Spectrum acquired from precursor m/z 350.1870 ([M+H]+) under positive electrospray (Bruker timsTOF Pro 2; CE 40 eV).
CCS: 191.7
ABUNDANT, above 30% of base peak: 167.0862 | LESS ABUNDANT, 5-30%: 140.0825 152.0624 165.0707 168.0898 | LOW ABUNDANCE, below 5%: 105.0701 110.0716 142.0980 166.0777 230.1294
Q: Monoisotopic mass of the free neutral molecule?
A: 349.1790
Q: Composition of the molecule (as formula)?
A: C21H23N3O2
Q: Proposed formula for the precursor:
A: C21H24N3O2+
Q: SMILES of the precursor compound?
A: COCCn1cc(NC(=O)CC(c2ccccc2)c2ccccc2)cn1
